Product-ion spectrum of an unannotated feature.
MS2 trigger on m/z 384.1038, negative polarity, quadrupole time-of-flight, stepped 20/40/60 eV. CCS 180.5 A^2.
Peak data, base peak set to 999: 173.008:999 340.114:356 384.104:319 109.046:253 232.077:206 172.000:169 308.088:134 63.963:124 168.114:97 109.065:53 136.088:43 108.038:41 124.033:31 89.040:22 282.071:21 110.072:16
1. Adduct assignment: [M-H]-
2. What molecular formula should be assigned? C16H20FN3O5S
3. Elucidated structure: Cc1c(NS(=O)(=O)c2cc(F)c(C)c(C(=O)O)c2)c(C)nn1CCOC
4. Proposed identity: 3-fluoro-5-{[1-(2-methoxyethyl)-3,5-dimethyl-1H-pyrazol-4-yl]sulfamoyl}-2-methylbenzoic acid
